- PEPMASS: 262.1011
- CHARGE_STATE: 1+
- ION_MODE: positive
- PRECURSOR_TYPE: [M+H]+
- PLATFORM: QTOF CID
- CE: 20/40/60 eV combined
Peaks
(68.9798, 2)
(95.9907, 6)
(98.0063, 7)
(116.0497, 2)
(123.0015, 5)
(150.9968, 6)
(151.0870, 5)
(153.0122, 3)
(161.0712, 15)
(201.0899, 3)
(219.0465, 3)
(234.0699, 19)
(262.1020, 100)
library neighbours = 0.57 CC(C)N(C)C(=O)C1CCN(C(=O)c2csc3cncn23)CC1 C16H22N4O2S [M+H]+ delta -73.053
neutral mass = 261.0936
formula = C13H15N3OS
smiles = O=C(c1csc2cncn12)N1CCCC12CCC2
